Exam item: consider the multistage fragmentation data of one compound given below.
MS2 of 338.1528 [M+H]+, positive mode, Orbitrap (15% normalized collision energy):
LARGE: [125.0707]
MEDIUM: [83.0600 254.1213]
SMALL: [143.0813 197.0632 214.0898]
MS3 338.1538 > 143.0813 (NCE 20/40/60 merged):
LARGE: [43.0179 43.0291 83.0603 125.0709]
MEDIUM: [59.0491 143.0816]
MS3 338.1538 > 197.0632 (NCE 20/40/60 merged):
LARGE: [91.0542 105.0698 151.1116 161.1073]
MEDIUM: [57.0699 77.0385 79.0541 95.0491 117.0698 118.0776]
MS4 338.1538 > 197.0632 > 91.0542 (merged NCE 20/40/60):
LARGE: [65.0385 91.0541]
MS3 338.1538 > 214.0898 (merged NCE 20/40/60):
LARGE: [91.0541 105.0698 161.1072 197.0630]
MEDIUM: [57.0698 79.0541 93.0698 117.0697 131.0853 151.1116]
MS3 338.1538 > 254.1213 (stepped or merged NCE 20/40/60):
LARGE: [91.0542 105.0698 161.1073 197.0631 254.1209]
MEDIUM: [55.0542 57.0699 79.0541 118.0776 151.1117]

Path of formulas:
C16H24N3O3S+ -(C6H11N3O)-> C10H13O2S+
C16H24N3O3S+ -(C6H8N2O)-> C10H16NO2S+
C16H24N3O3S+ -(C3H4N2O)-> C13H20NO2S+
FORMULA: C16H23N3O3S
SMILES: c1(S(=O)(=O)NC(C)(C)c2noc(C)n2)ccc(C(C)(C)C)cc1
